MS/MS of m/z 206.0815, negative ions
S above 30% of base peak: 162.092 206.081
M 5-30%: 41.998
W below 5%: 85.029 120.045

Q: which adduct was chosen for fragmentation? [M-H]-
Molecular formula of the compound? C11H13NO3
Key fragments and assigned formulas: 162.092 C10H12NO-; 120.045 C7H6NO-; 41.998 CNO-
So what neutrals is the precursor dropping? CO2 (carbon dioxide) to 162.092
Contained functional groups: carboxylic acid; amide; benzene ring
Structural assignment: CC(C)(NC(=O)c1ccccc1)C(=O)O
Any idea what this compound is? N-benzoyl-2-methylalanine
Instrument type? Orbitrap ID-X, MSn scans merged into one pseudo-MS2
CE: merged NCE 20/30/40/60
